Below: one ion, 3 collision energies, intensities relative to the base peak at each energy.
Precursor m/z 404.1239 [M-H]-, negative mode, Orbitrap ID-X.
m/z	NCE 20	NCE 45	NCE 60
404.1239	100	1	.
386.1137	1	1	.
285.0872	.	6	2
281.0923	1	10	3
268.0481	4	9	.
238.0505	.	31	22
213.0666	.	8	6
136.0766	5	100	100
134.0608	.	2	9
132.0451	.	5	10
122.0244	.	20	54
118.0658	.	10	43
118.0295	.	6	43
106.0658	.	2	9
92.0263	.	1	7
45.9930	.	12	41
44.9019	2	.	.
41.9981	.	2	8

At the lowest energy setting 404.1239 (C22H18N3O5-) is the base peak; at the highest, 136.0766 (C8H10NO-) is.
1. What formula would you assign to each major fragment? 238.0505 C14H8NO3-; 136.0766 C8H10NO-; 122.0244 C6H4NO2-; 118.0658 C8H8N-; 118.0295 C7H4NO-; 45.9930 NO2-
2. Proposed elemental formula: C22H19N3O5
3. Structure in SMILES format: O=C(Nc1ccccc1C(=O)Nc1ccc(CCO)cc1)c1ccc([N+](=O)[O-])cc1
